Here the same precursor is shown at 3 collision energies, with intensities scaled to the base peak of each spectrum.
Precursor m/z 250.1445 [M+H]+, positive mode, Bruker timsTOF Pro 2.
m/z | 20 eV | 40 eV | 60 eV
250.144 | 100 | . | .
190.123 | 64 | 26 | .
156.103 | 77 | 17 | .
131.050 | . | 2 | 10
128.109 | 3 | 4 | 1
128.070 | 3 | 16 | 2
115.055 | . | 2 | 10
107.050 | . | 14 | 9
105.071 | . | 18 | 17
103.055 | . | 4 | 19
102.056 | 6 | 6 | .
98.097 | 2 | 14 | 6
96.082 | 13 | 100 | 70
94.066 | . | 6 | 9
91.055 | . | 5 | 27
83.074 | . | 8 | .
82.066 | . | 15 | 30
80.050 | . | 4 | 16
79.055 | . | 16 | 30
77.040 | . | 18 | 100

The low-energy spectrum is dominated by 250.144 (C14H20NO3+), the high-energy spectrum by 77.040 (C6H5+).
Main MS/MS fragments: 190.123 C12H16NO+; 156.103 C8H14NO2+; 131.050 C9H7O+; 128.070 C6H10NO2+; 107.050 C7H7O+; 105.071 C8H9+; 103.055 C8H7+; 98.097 C6H12N+
Provide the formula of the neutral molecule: C14H19NO3
Can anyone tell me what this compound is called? methyl 2-[2-(phenoxymethyl)pyrrolidin-1-yl]acetate
Structural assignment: O=C(CN1CCCC1COc1ccccc1)OC
